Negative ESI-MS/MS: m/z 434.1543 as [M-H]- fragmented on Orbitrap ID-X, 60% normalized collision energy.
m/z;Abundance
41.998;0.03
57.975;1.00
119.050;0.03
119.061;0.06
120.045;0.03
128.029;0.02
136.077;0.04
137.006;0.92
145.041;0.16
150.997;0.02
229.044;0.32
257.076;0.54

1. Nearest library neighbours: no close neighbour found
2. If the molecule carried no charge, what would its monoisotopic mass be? 435.1617
3. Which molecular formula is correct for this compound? C24H25N3O3S
4. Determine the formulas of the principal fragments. 257.076 C14H13N2OS-, 229.044 C12H9N2OS-, 136.077 C8H10NO-
5. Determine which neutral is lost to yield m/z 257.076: C10H11NO2
6. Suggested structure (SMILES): COc1ccccc1CCNC(=O)C1CCCc2sc(NC(=O)c3ccccc3)nc21
